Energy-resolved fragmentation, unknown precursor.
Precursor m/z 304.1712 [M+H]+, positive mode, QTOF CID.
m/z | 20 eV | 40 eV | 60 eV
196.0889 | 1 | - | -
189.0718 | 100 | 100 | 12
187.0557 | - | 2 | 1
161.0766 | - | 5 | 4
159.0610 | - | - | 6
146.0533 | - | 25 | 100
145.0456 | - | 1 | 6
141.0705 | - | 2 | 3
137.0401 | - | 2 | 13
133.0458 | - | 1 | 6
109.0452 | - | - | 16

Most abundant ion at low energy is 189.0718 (C12H10FO+); at high energy it is 146.0533 (C10H7F+).
Question: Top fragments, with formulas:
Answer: 189.0718 C12H10FO+, 146.0533 C10H7F+, 109.0452 C7H6F+
Question: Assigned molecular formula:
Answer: C18H22FNO2
Question: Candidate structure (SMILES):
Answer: Cc1cc(F)ccc1-c1ccc(CN2CC(C)C(CO)C2)o1
